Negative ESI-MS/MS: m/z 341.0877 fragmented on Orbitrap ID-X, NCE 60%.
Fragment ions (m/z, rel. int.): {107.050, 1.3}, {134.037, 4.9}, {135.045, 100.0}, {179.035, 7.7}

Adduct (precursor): [M-H]-. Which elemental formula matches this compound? C15H18O9. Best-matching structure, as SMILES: O=C(O)C=Cc1ccc(O)c(OC2OC(CO)C(O)C(O)C2O)c1. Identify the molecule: Caffeic acid 3-glucoside.
